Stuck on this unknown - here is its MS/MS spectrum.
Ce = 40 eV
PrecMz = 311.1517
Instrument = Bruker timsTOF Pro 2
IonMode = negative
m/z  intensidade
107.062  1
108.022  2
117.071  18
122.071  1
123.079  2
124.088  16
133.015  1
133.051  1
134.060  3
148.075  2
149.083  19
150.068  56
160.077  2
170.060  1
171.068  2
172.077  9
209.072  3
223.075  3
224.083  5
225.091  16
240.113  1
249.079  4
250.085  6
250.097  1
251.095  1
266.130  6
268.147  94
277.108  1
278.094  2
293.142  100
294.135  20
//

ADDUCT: [M-H]-
FORMULA: C17H20N4O2
SMILES: CC(C)c1n[nH]c(C(N)=O)c1NC(=O)c1cccc2c1CCC2
NAME: 4-(2,3-dihydro-1H-indene-4-amido)-3-(propan-2-yl)-1H-pyrazole-5-carboxamide
